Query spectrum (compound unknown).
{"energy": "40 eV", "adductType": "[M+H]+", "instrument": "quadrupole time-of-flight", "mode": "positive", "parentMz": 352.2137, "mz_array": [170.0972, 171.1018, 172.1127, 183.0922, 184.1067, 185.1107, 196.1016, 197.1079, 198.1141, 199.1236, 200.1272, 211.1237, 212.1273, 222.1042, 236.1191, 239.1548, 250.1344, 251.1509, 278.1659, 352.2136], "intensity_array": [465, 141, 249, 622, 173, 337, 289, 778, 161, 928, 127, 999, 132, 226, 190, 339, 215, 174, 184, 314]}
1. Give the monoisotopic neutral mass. 351.2059
2. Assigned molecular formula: C20H25N5O
3. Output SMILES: CCc1c(C)nc2ccccc2c1N1CC(OC)C(c2cn(C)nn2)C1
